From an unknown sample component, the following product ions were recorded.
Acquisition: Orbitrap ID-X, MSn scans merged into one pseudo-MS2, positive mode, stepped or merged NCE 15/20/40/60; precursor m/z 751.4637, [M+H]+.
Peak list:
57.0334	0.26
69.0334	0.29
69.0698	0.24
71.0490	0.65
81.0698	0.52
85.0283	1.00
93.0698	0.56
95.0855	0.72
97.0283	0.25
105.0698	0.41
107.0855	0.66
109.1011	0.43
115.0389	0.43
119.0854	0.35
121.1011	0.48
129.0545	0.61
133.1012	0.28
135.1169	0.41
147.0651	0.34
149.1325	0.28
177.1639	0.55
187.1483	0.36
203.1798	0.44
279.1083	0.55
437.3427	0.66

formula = C41H66O12
name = Pulchinenoside A
smiles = C=C(C)C1CCC2(C(=O)O)CCC3(C)C(CCC4C5(C)CCC(OC6OCC(O)C(O)C6OC6OC(C)C(O)C(O)C6O)C(C)(CO)C5CCC43C)C12
main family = Ranunculaceae
